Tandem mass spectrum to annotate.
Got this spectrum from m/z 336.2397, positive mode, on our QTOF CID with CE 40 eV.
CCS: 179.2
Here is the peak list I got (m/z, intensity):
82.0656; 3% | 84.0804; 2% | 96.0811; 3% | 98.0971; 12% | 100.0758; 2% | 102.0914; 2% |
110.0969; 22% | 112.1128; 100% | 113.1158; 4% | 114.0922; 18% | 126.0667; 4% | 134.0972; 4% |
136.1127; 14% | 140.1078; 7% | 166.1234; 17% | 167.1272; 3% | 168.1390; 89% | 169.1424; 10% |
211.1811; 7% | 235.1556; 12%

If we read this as [M+H]+, the neutral should be 336.2397 - 1.0073 = 335.2324 Da.
Of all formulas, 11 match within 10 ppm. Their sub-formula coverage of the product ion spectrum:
C17H29N5O2 +0.9 ppm, 94%
C14H30FN5O3 -2.5 ppm, 79%
C15H34N3O3P -4.0 ppm, 79%
C17H34FNO2S +8.9 ppm, 78%
C14H33N5O2S -9.2 ppm, 79%
Fragment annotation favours C17H29N5O2, with a +0.9 ppm error and RDBE of 6.
Product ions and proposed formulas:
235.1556 C12H19N4O+, loss of C5H11NO
168.1390 C10H18NO+, loss of C7H12N4O
166.1234 C10H16NO+, loss of C7H14N4O
136.1127 C9H14N+, loss of C8H16N4O2
114.0922 C6H12NO+, loss of C11H18N4O
112.1128 C7H14N+, loss of C10H16N4O2
110.0969 C7H12N+, loss of C10H18N4O2
Putative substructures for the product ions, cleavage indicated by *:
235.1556 *C1CCCC1N(C)Cc1nnc2n1CCOC2
168.1390 *C1CCCC1N1CCC(OC)C1
166.1234 *C1CCCC1N1CCC(OC)C1
136.1127 *C1CCN(C2CCCC2*)C1
Structure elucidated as COC1CCN(C2CCCC2N(C)Cc2nnc3n2CCOC3)C1; its formula is C17H29N5O2.
Similar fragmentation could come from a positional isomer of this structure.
